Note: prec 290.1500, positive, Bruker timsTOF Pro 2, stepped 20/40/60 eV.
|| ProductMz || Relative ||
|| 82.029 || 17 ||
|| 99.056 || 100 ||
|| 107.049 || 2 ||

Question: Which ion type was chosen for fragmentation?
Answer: [M+H]+
Question: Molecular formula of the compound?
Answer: C15H19N3O3
Question: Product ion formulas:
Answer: 99.056 C4H7N2O+; 82.029 C4H4NO+
Question: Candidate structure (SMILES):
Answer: Cc1cc(NC(=O)NC(C)CCc2ccc(O)cc2)on1
